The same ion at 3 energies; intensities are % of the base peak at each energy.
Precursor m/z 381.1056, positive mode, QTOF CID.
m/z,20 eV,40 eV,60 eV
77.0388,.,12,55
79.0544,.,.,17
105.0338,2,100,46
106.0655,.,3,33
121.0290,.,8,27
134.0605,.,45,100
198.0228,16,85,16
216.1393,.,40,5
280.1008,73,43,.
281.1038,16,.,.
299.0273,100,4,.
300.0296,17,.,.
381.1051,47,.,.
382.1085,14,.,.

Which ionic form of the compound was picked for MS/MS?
[M+H]+
Q: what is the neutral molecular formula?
C16H20N4O3S2
Propose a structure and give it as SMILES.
CN(C1CCCCC1)S(=O)(=O)c1ccc(C(=O)Nc2nncs2)cc1
